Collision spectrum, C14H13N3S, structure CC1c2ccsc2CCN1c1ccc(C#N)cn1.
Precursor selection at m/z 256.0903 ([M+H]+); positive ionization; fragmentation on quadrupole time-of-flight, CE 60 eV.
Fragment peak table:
Mass, int, ion
75.011, 4, C5HN+
76.018, 25, C5H2N+
77.039, 6, 
78.034, 6, C5H4N+
97.011, 12, C5H5S+
103.029, 100, C6H3N2+
105.045, 19, C6H5N2+
132.056, 27, C7H6N3+
